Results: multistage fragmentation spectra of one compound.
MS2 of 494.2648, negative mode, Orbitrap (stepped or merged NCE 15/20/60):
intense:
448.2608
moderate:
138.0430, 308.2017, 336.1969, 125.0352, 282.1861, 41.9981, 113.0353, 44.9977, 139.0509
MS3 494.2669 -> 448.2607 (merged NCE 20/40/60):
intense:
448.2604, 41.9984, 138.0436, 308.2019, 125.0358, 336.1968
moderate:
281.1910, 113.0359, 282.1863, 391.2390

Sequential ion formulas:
C28H36N3O5- -(CH2O2)-> C27H34N3O3-
1. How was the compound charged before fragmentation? [M+HCOO]-
2. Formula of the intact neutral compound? C27H35N3O3
3. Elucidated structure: Cc1ccc(C23CC4CC(CC(C(=O)N5CCC6(CC5)NC(=O)N(C)C6=O)(C4)C2)C3)cc1C
